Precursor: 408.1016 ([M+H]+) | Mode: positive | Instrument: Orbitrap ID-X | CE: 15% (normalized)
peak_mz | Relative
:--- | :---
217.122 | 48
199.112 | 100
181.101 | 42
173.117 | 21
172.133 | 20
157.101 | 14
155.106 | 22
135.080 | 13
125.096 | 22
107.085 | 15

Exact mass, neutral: 407.0958. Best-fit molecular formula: C20H22ClNO4S. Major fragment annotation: 217.122 C14H17O2+, 199.112 C14H15O+, 181.101 C14H13+, 135.080 C9H11O+. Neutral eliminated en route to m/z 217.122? C6H6ClNO2S. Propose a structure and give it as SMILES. Cc1ccc2c(c1CCC(=O)O)CCC(NS(=O)(=O)c1ccc(Cl)cc1)C2. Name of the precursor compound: terutroban.
